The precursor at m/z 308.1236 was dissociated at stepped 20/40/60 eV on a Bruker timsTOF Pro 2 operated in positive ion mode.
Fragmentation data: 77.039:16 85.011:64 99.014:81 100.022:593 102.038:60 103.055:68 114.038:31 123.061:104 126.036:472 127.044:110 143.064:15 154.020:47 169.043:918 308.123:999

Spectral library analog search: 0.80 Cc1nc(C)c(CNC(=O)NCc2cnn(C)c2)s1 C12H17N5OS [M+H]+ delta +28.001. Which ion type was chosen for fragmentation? [M+H]+. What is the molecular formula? C15H18FN3OS. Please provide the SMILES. Cc1ncc(C(C)NC(=O)NC(C)c2ccc(F)cc2)s1.
